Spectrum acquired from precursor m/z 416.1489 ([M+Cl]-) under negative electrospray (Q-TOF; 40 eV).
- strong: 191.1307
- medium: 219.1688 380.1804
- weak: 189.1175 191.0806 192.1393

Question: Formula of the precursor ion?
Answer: C20H23ClN5O3-
Question: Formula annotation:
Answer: C20H23N5O3
Question: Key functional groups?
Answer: amide, lactam, benzene ring, piperidine
Question: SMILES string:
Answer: O=C(CN1C(=O)COc2ccccc21)N1CCCC(c2n[nH]c(C3CC3)n2)C1
Question: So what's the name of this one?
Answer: 4-{2-[3-(5-cyclopropyl-1H-1,2,4-triazol-3-yl)piperidin-1-yl]-2-oxoethyl}-3,4-dihydro-2H-1,4-benzoxazin-3-one
